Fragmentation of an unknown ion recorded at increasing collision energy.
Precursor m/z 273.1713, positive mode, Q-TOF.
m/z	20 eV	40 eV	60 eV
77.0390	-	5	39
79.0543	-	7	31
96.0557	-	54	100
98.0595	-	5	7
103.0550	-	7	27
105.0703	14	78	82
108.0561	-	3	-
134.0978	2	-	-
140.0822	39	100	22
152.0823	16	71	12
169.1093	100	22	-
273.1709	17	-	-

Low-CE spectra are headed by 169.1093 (C7H13N4O+); high-CE spectra are headed by 96.0557 (C4H6N3+).
Give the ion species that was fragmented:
[M+H]+
Peak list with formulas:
169.1093 C7H13N4O+; 152.0823 C7H10N3O+; 140.0822 C6H10N3O+; 105.0703 C8H9+; 103.0550 C8H7+; 96.0557 C4H6N3+; 79.0543 C6H7+; 77.0390 C6H5+
Q: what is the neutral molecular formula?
C15H20N4O
Which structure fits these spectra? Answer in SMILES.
CC(NCc1nnc2n1CCOCC2)c1ccccc1
